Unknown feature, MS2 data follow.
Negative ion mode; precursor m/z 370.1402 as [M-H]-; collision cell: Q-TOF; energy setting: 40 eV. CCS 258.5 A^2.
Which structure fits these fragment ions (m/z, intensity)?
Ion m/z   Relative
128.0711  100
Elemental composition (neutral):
C19H21N3O5
Known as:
1-{[6-(4-methoxyphenoxy)pyridin-3-yl]carbamoyl}piperidine-3-carboxylic acid
Structure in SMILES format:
c1(Oc2ccc(NC(=O)N3CCCC(C(=O)O)C3)cn2)ccc(OC)cc1
